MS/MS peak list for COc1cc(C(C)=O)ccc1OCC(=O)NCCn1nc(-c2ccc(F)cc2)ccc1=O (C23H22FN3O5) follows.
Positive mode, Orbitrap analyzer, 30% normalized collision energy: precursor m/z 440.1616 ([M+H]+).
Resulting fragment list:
TALL [30-100%] at m/z 250.1072 [C13H16NO4+] / 217.0771 [C12H10FN2O+].
MEDIUM [5-30%] at m/z 208.0967 [C11H14NO3+] / 85.0521 [C4H7NO+] / 191.0615 [C10H8FN2O+].
SHORT [0-5%] at m/z 440.1591 / 179.0702 [C10H11O3+] / 246.1035 [C13H13FN3O+] / 218.0811 [C12H12NO3+] / 398.1505 [C21H21FN3O4+].
